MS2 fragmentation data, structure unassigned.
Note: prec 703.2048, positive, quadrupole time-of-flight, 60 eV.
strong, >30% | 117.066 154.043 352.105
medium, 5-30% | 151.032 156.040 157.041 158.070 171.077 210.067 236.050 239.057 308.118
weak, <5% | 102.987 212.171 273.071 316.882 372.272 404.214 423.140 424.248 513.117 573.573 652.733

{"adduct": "[2M+H]+", "precursor_ion": "C32H37Cl2N6O8+", "fragments": "210.067 C11H13ClNO+, 171.077 C7H11N2O3+, 154.043 C8H9ClN+, 151.032 C9H8Cl+, 117.066 C4H9N2O2+", "formula": "C16H18ClN3O4", "rdbe": "9", "smiles": "CN1C(=O)CC(C(=O)NCC2COC(=O)N2)C1c1cccc(Cl)c1", "name": "2-(3-chlorophenyl)-1-methyl-5-oxo-N-[(2-oxo-1,3-oxazolidin-4-yl)methyl]pyrrolidine-3-carboxamide"}
